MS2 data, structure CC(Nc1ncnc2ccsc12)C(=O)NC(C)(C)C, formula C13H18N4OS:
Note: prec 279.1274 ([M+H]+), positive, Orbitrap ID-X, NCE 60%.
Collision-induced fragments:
178.0432 (999), 151.0321 (801), 137.0165 (53), 152.0275 (49), 110.0056 (28), 134.0057 (26), 57.0697 (25)
